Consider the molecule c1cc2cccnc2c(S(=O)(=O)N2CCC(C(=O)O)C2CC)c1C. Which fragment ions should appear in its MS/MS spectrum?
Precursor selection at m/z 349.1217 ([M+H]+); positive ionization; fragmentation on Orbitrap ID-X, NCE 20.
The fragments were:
mzs = [349.1211,206.0271,144.1018,142.0652,331.1111,126.0912]
intensities = [100,21,7,3,2,2]
